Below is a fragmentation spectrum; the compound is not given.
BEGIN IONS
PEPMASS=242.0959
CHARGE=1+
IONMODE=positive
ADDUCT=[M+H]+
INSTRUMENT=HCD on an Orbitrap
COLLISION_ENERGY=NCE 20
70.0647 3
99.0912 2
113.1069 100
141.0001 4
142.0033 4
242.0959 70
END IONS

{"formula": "C10H15N3O2S", "smiles": "s1cc(C(=O)O)nc1CN1CCN(C)CC1"}
